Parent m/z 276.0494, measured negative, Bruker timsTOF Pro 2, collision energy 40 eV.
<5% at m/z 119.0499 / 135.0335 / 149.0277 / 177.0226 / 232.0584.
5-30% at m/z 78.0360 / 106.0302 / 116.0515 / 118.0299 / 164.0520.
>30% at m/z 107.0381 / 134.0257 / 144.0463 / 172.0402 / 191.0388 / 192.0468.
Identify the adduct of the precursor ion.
[M-H]-
Formula, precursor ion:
C11H9F3NO4-
Fragment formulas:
192.0468 C10H7FNO2-; 191.0388 C10H6FNO2-; 172.0402 C10H6NO2-; 107.0381 C6H5NO-; 106.0302 C6H4NO-
m/z 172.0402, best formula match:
C10H6NO2-
Q: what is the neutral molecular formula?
C11H10F3NO4
Groups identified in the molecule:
carboxylic acid, amide, phenol, benzene ring, trifluoromethyl
Tentative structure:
CC(C(=O)Nc1ccc(O)c(C(=O)O)c1)C(F)(F)F
